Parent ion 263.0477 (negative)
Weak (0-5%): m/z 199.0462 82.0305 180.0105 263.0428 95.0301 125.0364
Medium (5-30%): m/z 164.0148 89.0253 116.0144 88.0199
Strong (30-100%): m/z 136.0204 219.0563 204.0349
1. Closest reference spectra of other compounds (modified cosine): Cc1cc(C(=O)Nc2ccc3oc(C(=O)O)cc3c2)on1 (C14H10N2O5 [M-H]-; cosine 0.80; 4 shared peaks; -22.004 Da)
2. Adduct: [M-H]-
3. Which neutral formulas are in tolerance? C12H9FN2O4 (+1.3 ppm), C11H14ClFO4 (-5.6 ppm), C13H10F2N2S (+6.4 ppm), C7H15F2O6P (-9.3 ppm), C9H9N6O2P (+9.5 ppm); 40 CHNOPSFCl formulas within 10 ppm
4. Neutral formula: C12H9FN2O4
5. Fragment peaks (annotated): 219.0563 C11H8FN2O2-, 204.0349 C10H5FN2O2-, 180.0105 C8H3FNO3-, 164.0148 C8H3FNO2-, 136.0204 C7H3FNO-, 116.0144 C7H2NO-, 95.0301 C6H4F-
6. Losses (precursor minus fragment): CO2 (carbon dioxide) to 219.0563
7. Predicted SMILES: Cc1cc(C(=O)Nc2ccc(F)c(C(=O)O)c2)on1
8. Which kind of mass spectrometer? Bruker timsTOF Pro 2
9. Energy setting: 20/40/60 eV combined
10. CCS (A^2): 163.3
